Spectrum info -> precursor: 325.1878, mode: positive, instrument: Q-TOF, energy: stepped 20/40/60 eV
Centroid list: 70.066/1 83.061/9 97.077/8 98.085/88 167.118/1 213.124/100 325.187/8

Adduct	[M+H]+
Formula	C15H24N4O4
Name	3-{4-[(3-propyl-1,2,4-oxadiazol-5-yl)methyl]piperazin-1-yl}oxolane-3-carboxylic acid
Smiles	O=C(O)C1(N2CCN(Cc3nc(CCC)no3)CC2)CCOC1
